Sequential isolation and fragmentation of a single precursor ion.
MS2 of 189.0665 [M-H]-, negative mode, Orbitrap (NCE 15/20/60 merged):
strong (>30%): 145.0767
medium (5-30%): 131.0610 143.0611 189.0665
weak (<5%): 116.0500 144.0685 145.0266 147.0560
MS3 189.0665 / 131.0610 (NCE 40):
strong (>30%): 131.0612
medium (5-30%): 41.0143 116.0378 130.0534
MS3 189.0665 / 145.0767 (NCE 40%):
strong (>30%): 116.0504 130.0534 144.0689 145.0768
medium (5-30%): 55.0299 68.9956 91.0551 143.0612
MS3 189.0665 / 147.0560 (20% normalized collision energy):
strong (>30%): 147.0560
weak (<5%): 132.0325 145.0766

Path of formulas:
C10H9N2O2-, minus C2H2O2 gives C8H7N2-
C10H9N2O2-, minus CO2 gives C9H9N2-
C10H9N2O2-, minus C2H2O gives C8H7N2O-
{"formula": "C10H10N2O2", "smiles": "Cc1ccc2ncn(CC(=O)O)c2c1", "name": "2-(6-methyl-1H-1,3-benzodiazol-1-yl)acetic acid"}
